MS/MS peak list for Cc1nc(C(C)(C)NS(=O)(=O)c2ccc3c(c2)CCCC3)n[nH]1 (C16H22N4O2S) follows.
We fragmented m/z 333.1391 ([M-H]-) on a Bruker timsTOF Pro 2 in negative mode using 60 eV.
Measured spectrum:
[{77.966, 5}[NO2S-] {78.973, 17}[HNO2S-] {79.981, 28}[H2NO2S-] {118.066, 20} {122.072, 20}[C6H8N3-] {142.066, 2} {144.081, 40} {146.097, 100} {147.080, 5} {210.059, 75}[C10H12NO2S-]]
Ion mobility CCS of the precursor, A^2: 180.2
